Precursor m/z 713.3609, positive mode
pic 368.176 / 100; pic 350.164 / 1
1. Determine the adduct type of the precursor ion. [2M+Na]+
2. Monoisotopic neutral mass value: 345.1853
3. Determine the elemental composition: C19H24FN3O2
4. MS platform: Bruker timsTOF Pro 2
5. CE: 60 eV
6. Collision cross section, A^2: 271.4
